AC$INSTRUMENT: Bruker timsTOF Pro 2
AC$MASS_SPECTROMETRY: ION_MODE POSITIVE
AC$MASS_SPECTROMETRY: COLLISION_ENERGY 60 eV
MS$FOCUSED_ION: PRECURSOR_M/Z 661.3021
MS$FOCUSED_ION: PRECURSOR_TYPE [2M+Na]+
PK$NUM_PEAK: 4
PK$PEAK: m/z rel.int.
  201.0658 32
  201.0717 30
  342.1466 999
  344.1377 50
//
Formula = C13H25N3O4S
Rdbe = 3
Groups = sulfonamide; urea; pyrrolidine
Smiles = CCNS(=O)(=O)C1CCN(C(=O)NCCC2CCOC2)C1
